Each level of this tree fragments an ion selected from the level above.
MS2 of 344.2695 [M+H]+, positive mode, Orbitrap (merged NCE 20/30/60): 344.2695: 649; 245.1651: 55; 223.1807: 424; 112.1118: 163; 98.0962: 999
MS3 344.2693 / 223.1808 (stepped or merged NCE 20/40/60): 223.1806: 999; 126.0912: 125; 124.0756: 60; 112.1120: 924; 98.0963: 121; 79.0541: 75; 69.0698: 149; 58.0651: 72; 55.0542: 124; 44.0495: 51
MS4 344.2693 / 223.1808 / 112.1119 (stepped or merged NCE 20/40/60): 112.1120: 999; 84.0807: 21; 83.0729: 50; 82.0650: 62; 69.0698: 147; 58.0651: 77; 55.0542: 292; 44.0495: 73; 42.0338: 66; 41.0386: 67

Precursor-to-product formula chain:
C21H34N3O+, minus C8H11N gives C13H23N2O+, minus C6H9NO gives C7H14N+
formula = C21H33N3O
smiles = Cc1cccc(NC(=O)N2CCC(CN3CCCC(C)C3)CC2)c1C
name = N-(2,3-dimethylphenyl)-4-[(3-methylpiperidin-1-yl)methyl]piperidine-1-carboxamide
